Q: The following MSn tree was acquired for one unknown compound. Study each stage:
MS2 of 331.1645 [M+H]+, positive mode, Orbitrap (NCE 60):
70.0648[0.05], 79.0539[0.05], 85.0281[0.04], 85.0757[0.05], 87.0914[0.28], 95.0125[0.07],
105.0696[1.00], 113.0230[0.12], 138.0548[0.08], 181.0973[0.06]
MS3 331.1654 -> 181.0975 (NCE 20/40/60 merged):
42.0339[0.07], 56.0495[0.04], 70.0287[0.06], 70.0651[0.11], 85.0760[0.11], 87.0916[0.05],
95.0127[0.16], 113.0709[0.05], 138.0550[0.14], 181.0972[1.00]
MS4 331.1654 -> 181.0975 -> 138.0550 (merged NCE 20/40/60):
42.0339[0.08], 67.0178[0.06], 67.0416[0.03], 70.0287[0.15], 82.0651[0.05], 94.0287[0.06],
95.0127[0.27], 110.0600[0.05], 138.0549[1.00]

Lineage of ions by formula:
C18H23N2O4+ -(C9H10O2)-> C9H13N2O2+ -(C2H5N)-> C7H8NO2+
FORMULA	C18H22N2O4
SMILES	Cc1ccc(CC(=O)N2CCN(C(=O)C3CC3C(=O)O)CC2)cc1
